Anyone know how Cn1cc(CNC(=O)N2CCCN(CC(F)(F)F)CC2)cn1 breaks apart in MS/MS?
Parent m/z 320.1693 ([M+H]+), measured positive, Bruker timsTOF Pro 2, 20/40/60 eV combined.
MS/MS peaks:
95.0609(100%),183.1108(34%),83.0609(12%),
209.0899(10%),181.0586(9%),140.0691(7%),
138.0665(6%),126.0529(5%),112.0368(4%),
155.0783(3%)
Collision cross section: 242.7
